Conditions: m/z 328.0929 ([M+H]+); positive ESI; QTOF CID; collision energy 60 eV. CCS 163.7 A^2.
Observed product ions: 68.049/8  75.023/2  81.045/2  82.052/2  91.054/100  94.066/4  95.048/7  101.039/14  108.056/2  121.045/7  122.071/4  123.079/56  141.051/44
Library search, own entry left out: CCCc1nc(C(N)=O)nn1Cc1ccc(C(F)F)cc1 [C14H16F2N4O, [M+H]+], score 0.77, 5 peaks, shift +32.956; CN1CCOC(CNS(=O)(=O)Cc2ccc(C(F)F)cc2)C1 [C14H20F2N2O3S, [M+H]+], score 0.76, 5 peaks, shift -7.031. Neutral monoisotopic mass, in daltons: 327.0853. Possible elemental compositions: C14H15F2N3O2S (+1.0 ppm), C13H20ClF2NO2S (-4.6 ppm), C15H14N5O2P (-8.8 ppm); 70 CHNOPSFCl formulas within 10 ppm. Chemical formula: C14H15F2N3O2S. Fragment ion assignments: 141.051 C8H7F2+, 122.071 C6H8N3+, 101.039 C8H5+, 91.054 C7H7+. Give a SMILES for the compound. O=S(=O)(Cc1ccc(C(F)F)cc1)Cc1nc(C2CC2)n[nH]1.
